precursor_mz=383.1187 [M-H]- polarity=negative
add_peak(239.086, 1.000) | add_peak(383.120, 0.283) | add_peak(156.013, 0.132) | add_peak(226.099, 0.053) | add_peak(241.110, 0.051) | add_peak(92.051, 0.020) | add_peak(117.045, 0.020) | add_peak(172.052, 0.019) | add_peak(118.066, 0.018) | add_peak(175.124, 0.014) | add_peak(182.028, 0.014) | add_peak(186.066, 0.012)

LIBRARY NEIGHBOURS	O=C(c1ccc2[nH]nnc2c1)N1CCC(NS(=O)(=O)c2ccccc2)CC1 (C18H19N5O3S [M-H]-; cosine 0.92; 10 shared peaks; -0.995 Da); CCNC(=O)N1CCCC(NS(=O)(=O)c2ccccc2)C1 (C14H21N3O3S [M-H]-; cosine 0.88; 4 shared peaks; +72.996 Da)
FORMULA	C19H20N4O3S
FRAGMENTS	239.086 C11H15N2O2S-, 226.099 C13H12N3O-, 156.013 C6H6NO2S-
NAME	N-[1-(1H-1,3-benzodiazole-5-carbonyl)piperidin-4-yl]benzenesulfonamide
SMILES	O=C(c1ccc2[nH]cnc2c1)N1CCC(NS(=O)(=O)c2ccccc2)CC1
INSTRUMENT	Bruker timsTOF Pro 2
COLLISION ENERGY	40 eV
CCS	188.2
